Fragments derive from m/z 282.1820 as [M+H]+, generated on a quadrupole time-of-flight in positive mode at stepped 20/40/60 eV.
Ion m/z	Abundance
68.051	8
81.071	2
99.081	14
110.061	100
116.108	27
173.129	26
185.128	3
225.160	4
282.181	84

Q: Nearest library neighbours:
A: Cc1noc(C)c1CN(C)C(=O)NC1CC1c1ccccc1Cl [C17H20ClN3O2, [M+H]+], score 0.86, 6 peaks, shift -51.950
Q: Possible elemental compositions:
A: C14H23N3O3 (+2.8 ppm), C13H28ClNO3 (-3.7 ppm), C14H26ClF2N (+9.0 ppm); 11 CHNOPSFCl formulas within 10 ppm
Q: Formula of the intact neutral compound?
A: C14H23N3O3
Q: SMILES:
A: c1(CN(C)C(=O)NC(C)C2CCCO2)c(C)noc1C
